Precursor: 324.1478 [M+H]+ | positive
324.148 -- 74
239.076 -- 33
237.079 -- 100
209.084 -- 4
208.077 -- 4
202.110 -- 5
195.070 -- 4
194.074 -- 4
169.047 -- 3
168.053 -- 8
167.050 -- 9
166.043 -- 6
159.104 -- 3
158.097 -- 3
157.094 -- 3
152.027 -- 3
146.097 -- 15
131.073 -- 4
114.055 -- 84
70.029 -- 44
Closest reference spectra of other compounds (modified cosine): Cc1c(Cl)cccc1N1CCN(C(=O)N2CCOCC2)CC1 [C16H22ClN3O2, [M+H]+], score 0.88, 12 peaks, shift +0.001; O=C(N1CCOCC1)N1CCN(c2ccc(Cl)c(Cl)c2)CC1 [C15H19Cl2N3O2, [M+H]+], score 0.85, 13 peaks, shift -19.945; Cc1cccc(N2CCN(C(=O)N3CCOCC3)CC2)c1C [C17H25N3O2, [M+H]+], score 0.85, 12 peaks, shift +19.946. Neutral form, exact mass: 323.1401. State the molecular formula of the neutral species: C16H22ClN3O2. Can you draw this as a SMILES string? Cc1ccc(N2CCN(C(=O)N3CCOCC3)CC2)cc1Cl. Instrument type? Bruker timsTOF Pro 2. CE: 20/40/60 eV combined. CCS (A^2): 176.9.
